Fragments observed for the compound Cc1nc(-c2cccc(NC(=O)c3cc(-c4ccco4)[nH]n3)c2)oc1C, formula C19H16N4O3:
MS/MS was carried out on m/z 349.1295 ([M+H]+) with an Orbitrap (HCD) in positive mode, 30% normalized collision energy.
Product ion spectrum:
161.0346 58 | 179.0452 1000 | 189.1023 971 | 349.1294 41
